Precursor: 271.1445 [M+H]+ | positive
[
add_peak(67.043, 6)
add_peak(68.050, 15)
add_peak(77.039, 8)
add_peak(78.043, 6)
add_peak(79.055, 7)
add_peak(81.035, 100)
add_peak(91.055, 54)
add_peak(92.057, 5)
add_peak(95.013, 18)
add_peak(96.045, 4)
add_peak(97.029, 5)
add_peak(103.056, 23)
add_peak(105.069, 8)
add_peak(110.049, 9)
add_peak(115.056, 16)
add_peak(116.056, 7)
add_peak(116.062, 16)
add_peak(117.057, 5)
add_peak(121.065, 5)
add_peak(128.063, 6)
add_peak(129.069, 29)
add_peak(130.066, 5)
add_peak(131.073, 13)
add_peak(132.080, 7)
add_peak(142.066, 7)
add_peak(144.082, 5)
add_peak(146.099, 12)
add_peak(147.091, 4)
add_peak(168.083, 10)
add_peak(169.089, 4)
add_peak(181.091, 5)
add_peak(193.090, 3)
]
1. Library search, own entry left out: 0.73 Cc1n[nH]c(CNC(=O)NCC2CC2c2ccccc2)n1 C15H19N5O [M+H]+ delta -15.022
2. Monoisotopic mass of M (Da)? 270.1368
3. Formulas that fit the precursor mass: C16H18N2O2 (+1.5 ppm), C10H20F2N2O4 (-7.0 ppm), C9H15FN8O (+7.2 ppm), C9H23FN4S2 (+8.9 ppm); 20 CHNOPSFCl formulas within 10 ppm
4. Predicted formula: C16H18N2O2
5. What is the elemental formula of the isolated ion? C16H19N2O2+
6. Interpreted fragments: 129.069 C10H9+; 116.062 C9H8+; 115.056 C9H7+; 103.056 C8H7+; 95.013 C5H3O2+; 91.055 C7H7+; 81.035 C5H5O+; 68.050 C4H6N+
7. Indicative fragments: 91.055 = benzyl/tropylium
8. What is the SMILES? CC1c2ccccc2CCN1C(=O)c1ccc(CN)o1
9. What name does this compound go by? 1-[5-(1-methyl-1,2,3,4-tetrahydroisoquinoline-2-carbonyl)furan-2-yl]methanamine
10. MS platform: Bruker timsTOF Pro 2
11. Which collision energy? 60 eV
12. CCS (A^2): 220.3
